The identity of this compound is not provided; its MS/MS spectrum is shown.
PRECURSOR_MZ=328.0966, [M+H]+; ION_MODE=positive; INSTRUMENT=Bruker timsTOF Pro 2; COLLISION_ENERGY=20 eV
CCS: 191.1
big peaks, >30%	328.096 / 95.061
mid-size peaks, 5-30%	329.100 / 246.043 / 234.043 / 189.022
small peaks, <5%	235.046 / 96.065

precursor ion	C16H15ClN5O+
formula	C16H14ClN5O
smiles	Cc1n[nH]cc1CNC(=O)c1ccnc(-c2ccc(Cl)cc2)n1
name	2-(4-chlorophenyl)-N-[(3-methyl-1H-pyrazol-4-yl)methyl]pyrimidine-4-carboxamide
